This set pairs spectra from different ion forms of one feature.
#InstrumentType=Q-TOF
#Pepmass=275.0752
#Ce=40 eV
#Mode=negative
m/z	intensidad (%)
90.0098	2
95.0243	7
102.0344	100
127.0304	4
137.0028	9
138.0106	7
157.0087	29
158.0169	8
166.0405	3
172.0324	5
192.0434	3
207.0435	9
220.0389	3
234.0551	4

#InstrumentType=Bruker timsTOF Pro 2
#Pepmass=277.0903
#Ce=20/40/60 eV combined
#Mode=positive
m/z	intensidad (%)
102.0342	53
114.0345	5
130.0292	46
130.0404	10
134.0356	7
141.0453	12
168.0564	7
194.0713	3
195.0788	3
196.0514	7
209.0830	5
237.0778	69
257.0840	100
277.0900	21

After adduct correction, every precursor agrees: 276.0825 from 275.0752 as [M-H]-, 276.0830 from 277.0903 as [M+H]+.
Formula: C13H10F2N4O
Fragments: from the [M-H]- precursor, 207.0435 C12H5N3O-, 172.0324 C6H4F2N3O-, 158.0169 C5H2F2N3O-, 138.0106 C5HFN3O-, 102.0344 C7H4N-
Smiles: Cn1ncc(NC(=O)c2ccc(C#N)cc2)c1C(F)F
